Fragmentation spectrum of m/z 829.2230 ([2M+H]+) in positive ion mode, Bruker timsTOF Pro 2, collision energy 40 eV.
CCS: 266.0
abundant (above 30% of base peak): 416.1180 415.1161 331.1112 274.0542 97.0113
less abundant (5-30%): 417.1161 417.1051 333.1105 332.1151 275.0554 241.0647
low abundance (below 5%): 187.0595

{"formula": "C21H22N2O3S2", "precursor_ion": "C42H45N4O6S4+", "smiles": "CCN(Cc1cccs1)C(=O)c1cccc(S(=O)(=O)NCc2ccccc2)c1"}
